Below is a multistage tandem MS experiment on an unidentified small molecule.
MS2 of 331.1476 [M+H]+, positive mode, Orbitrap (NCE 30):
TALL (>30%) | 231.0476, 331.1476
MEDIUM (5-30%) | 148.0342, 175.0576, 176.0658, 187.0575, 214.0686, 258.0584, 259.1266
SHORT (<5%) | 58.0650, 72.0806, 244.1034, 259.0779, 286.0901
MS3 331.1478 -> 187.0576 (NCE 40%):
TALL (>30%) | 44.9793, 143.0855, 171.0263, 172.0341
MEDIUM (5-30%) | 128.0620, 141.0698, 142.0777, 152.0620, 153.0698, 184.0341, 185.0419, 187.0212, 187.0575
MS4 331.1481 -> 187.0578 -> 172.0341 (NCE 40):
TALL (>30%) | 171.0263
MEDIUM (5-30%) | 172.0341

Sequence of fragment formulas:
C18H23N2O2S+ -(C6H12N2O2)-> C12H11S+ -(CH3)-> C11H8S+
Q: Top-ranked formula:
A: C18H22N2O2S
Q: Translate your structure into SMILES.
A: c12ccc(C)cc1c(C(C#N)(CCN(C)C)C(=O)OCC)cs2
